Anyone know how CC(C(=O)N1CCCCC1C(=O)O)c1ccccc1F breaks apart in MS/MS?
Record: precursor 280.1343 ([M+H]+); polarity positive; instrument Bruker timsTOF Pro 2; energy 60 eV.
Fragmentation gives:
103.055; 999
77.040; 435
84.082; 367
123.061; 287
102.048; 45
101.040; 34
121.046; 31
97.045; 30
95.030; 28
CCS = 158.2
